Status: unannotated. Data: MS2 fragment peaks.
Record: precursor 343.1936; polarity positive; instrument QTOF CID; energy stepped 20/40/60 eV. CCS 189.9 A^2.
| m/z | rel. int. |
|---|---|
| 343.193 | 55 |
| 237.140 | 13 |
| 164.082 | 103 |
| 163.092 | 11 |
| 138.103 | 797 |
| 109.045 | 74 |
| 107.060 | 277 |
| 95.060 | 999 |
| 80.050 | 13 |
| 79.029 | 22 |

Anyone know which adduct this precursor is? [M+H]+
Which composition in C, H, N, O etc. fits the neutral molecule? C19H23FN4O
Functional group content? urea; benzene ring; aryl fluoride
Top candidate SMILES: CN(CCc1cnccn1)C(=O)NC1CCC(c2cccc(F)c2)C1
